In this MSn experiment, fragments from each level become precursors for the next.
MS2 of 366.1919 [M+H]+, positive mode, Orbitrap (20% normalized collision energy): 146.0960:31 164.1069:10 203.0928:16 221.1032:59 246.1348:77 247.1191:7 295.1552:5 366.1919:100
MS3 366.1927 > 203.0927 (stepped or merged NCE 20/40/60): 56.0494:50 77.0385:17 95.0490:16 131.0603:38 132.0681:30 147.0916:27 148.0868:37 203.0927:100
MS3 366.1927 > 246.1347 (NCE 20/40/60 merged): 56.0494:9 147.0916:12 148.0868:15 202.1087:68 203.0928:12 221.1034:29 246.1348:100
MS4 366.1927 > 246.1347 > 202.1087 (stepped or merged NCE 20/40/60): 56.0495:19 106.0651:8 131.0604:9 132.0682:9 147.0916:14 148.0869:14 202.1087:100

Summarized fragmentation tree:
C20H24N5O2+ -(C10H13NO)-> C10H11N4O+
C20H24N5O2+ -(C8H8O)-> C12H16N5O+ -(C2H4O)-> C10H12N5+
formula	C20H23N5O2
smiles	Cc1nn(C)c(C)c1-c1cc(C(=O)N2CCOC(c3ccccc3)C2)[nH]n1
